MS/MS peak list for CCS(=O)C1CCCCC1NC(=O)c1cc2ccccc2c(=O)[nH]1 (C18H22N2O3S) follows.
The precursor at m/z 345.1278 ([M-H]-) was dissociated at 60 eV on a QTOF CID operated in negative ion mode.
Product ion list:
High, above 30% of base peak: 144.045 [C9H6NO-]. Mid, 5-30%: 116.051 [C8H6N-]	115.043 [C8H5N-]. Low, below 5%: 169.041 [C10H5N2O-].
CCS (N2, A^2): 184.6
